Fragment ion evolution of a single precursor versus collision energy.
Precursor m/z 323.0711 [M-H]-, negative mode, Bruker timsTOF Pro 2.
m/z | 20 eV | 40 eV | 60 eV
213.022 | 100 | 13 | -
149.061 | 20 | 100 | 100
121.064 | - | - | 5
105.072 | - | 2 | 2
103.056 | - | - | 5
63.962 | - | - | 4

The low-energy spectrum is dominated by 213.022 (C9H9O4S-), the high-energy spectrum by 149.061 (C9H9O2-).
Deduce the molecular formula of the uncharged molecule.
C14H16N2O5S
Best-matching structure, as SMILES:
CCc1oncc1NS(=O)(=O)c1cc(C(=O)O)cc(C)c1C
